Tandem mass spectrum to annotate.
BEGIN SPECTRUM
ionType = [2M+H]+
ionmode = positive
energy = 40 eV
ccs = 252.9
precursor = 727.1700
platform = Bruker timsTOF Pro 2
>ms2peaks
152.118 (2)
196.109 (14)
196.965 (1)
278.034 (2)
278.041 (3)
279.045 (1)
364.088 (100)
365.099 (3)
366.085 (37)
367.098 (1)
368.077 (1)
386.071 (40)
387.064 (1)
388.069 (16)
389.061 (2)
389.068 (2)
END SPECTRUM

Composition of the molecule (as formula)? C17H18ClN3O2S
Which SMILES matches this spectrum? O=C(c1cc2c(Cl)cccc2s1)N1CCCC(N2CCNC2=O)C1
